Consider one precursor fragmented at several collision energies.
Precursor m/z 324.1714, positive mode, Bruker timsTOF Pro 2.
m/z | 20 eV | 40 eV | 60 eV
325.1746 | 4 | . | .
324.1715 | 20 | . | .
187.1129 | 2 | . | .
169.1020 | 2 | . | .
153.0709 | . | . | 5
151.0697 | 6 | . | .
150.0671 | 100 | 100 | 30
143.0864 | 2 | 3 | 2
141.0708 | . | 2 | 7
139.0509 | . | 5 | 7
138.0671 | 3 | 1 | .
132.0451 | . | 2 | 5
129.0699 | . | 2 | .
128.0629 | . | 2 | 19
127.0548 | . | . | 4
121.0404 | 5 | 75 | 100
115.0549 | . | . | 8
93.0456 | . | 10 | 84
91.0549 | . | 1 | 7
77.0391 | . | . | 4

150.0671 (C7H8N3O+) is most intense at low collision energy but is overtaken by 121.0404 (C6H5N2O+) at high collision energy.
- Which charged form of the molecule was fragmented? [M+H]+
- Candidate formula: C19H21N3O2
- Canonical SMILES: Cc1ccc(C(=O)N2CC3(CCOCC3)C2c2ccccc2)nn1
